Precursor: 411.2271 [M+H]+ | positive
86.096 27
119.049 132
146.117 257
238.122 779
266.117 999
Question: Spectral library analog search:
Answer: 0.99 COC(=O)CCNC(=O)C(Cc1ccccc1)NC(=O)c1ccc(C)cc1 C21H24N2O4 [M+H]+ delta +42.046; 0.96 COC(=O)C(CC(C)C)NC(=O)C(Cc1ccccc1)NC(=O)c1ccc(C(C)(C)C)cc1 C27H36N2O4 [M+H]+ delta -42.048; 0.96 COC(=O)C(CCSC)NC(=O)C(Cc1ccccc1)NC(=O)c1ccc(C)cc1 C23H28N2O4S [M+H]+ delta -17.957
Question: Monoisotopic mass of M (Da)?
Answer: 410.2206
Question: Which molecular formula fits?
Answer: C24H30N2O4
Question: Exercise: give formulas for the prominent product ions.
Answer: 266.117 C17H16NO2+; 238.122 C16H16NO+; 146.117 C7H16NO2+
Question: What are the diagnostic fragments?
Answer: 86.096 = leucine/isoleucine immonium
Question: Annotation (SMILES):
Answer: COC(=O)C(CC(C)C)NC(=O)C(Cc1ccccc1)NC(=O)c1ccc(C)cc1
Question: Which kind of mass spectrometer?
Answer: Orbitrap ID-X
Question: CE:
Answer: NCE 15%
